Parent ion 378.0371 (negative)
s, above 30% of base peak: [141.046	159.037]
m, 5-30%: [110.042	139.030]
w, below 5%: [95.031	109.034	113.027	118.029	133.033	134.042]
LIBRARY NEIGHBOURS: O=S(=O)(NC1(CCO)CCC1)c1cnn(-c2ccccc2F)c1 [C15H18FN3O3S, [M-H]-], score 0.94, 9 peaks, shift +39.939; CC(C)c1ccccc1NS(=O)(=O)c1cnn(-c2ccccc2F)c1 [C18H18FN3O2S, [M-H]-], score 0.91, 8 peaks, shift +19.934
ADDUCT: [M-H]-
CANDIDATE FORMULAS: C16H11F2N3O4S (+1.4 ppm), C12H13ClF2N5O3P (+8.2 ppm), C11H15ClF4N3O3P (-8.4 ppm), C12H12F6NO4P (+9.4 ppm), C12H21ClF2NO2PS2 (+9.5 ppm); 165 CHNOPSFCl formulas within 10 ppm
FORMULA: C16H11F2N3O4S
FRAGMENTS: 159.037 C9H4FN2-; 141.046 C9H5N2-; 139.030 C9H3N2-
GROUPS: carboxylic acid, aniline nitrogen, sulfonamide, benzene ring, pyrazole, aryl fluoride
SMILES: O=C(O)c1cc(F)ccc1NS(=O)(=O)c1cnn(-c2ccccc2F)c1
NAME: 5-fluoro-2-[1-(2-fluorophenyl)-1H-pyrazole-4-sulfonamido]benzoic acid
INSTRUMENT: Bruker timsTOF Pro 2
COLLISION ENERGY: 60 eV
CCS: 178.0
